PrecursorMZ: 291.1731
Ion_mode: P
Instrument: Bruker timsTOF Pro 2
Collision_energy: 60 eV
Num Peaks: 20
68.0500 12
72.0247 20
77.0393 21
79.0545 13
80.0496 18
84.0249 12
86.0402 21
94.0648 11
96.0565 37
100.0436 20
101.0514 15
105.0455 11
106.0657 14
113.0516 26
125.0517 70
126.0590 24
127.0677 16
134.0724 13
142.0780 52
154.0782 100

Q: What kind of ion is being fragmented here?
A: [M+H]+
Q: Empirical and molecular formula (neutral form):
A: C14H19FN6
Q: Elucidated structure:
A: Cc1nc(C)c(F)c(N2CCC(c3cc(N)[nH]n3)CC2)n1
